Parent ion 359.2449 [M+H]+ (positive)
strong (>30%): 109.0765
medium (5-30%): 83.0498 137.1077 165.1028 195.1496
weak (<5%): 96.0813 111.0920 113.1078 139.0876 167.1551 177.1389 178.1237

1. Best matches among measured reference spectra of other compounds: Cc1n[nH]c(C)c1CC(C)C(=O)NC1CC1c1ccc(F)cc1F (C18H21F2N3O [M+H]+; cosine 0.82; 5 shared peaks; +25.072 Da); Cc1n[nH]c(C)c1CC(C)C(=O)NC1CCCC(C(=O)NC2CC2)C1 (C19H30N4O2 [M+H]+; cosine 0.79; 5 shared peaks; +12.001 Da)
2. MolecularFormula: C20H30N4O2
3. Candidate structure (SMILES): Cc1n[nH]c(C)c1CC(C)C(=O)N1C2CCC1CN(C(=O)C1(C)CC1)C2
4. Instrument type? Bruker timsTOF Pro 2
5. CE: 40 eV
6. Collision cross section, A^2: 179.8
